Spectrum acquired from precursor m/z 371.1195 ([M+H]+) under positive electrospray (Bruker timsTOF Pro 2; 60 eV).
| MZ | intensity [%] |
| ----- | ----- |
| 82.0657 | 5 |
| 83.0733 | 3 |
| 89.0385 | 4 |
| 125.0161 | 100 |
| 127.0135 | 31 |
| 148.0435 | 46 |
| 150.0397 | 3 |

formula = C17H23ClN2O3S
precursor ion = C17H24ClN2O3S+
fragments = 148.0435 C5H10NO2S+; 89.0385 C7H5+; 82.0657 C5H8N+
groups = amide, sulfone, tertiary amine, benzene ring, aryl chloride
smiles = O=C(CN1CCS(=O)(=O)CC1)NC1(c2cccc(Cl)c2)CCCC1
